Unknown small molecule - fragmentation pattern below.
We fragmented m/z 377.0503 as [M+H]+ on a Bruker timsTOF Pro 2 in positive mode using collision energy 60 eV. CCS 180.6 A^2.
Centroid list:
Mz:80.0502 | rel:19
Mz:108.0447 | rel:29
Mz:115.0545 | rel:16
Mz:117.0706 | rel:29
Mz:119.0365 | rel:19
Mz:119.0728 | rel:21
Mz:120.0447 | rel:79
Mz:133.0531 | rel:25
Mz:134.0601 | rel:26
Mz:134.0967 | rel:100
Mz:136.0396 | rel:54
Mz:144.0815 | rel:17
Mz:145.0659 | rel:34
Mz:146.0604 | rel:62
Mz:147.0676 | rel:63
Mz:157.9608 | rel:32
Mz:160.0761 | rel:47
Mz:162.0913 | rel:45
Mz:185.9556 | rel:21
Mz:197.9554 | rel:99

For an [M+H]+ ion, the uncharged species has mass 377.0503 - 1.0073 = 376.0430 Da.
Elemental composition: C17H17BrN2O3, +2.0 ppm, RDBE 10.
Observed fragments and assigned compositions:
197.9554 C7H5BrNO+, loss of C10H13NO2
160.0761 C10H10NO+, loss of C7H8BrNO2
136.0396 C7H6NO2+, loss of C10H12BrNO
134.0967 C9H12N+, loss of C8H6BrNO3
120.0447 C7H6NO+, loss of C10H12BrNO2
Matched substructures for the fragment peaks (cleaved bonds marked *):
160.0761 *c1ccc2c(c1)OC(C)(C)CN2*
136.0396 *C(=O)c1cc(C2CC2)no1
Record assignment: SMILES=CC1(C)CN(C(=O)c2cc(C3CC3)no2)c2ccc(Br)cc2O1; formula=C17H17BrN2O3
